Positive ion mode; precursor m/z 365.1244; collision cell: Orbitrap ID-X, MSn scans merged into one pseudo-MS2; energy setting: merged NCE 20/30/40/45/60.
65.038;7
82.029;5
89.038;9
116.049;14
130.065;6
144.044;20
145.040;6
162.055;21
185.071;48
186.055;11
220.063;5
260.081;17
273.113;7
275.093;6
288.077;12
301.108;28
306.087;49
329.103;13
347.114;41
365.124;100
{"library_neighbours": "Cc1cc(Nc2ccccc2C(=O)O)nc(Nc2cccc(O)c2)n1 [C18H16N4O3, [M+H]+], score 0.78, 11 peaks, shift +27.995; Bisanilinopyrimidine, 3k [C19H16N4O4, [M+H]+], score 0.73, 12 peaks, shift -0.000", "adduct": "[M+H]+", "candidate_formulas": "C19H16N4O4 (-0.1 ppm), C19H22ClFN2S (-1.4 ppm), C14H16F4N4O3 (+3.5 ppm), C20H12N8 (-3.8 ppm); 55 CHNOPSFCl formulas within 5 ppm", "formula": "C19H16N4O4", "fragments": "347.114 C19H15N4O3+, 329.103 C19H13N4O2+, 301.108 C18H13N4O+", "rdbe": "14", "groups": "carboxylic acid; aniline nitrogen; benzene ring; pyrimidine", "smiles": "Cc1cc(Nc2ccccc2C(=O)O)nc(Nc2cccc(C(=O)O)c2)n1"}
